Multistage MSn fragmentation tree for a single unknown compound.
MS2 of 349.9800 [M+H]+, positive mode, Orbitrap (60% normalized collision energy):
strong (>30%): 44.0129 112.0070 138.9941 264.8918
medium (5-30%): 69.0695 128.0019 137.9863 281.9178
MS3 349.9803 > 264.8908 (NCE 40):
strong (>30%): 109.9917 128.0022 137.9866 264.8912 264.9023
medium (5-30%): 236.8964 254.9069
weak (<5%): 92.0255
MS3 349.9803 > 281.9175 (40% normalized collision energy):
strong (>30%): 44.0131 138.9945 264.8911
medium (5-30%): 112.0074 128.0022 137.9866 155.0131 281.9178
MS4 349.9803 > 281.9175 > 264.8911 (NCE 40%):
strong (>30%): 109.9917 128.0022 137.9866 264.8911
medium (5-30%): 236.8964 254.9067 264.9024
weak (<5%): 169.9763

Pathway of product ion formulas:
C12H14ClINO+ -(C5H11N)-> C7H3ClIO+
C12H14ClINO+ -(C5H8)-> C7H6ClINO+ -(H3N)-> C7H3ClIO+
- Proposed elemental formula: C12H13ClINO
- Structure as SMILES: O=C(NC1CCCC1)c1cc(I)ccc1Cl
